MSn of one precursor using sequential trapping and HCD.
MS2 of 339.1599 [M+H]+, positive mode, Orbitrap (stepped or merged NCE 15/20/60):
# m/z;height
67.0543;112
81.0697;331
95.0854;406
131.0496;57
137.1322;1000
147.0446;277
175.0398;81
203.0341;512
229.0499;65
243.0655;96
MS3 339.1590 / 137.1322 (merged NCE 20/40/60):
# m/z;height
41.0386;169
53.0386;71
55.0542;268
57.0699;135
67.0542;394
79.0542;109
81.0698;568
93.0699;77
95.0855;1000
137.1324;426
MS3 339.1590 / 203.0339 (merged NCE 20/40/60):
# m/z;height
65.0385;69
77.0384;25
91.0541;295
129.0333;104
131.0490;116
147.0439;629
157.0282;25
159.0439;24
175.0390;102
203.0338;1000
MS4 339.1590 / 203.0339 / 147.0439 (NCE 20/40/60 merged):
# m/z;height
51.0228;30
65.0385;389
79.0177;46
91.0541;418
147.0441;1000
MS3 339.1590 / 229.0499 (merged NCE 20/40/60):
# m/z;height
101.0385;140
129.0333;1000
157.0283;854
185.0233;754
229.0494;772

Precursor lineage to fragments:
C21H23O4+, minus C11H6O4 gives C10H17+
C21H23O4+, minus C10H16 gives C11H7O4+, minus C2O2 gives C9H7O2+
Question: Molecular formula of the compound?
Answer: C21H22O4
Question: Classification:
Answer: Prenol lipids
Question: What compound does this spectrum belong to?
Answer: 8-geranyloxypsoralen
Question: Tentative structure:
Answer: C(CCC(C)=CCOc1c2occc2cc2ccc(=O)oc12)=C(C)C
